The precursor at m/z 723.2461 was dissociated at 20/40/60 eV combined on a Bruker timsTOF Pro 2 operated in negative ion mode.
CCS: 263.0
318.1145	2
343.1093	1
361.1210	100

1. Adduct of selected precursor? [2M-H]-
2. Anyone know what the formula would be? C21H18N2O4
3. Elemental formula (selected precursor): C42H35N4O8-
4. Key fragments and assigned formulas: 361.1210 C21H17N2O4-
5. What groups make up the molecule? amide, phenol, benzene ring
6. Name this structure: N-[4-(3-carbamoylphenoxy)phenyl]-5-hydroxy-2-methylbenzamide
7. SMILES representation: Cc1ccc(O)cc1C(=O)Nc1ccc(Oc2cccc(C(N)=O)c2)cc1
